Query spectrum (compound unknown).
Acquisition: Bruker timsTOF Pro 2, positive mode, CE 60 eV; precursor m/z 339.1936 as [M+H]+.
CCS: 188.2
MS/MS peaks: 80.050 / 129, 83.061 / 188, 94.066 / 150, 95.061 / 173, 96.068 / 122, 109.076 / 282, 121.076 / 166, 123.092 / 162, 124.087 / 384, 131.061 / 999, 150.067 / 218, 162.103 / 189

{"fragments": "131.061 C8H7N2+, 124.087 C6H10N3+, 109.076 C6H9N2+", "formula": "C18H22N6O", "groups": "amide, tertiary amine, benzene ring, pyrrolidine, imidazole, pyrazole", "smiles": "CN1CC(NC(=O)Cc2ccc3[nH]ncc3c2)C(c2cncn2C)C1"}
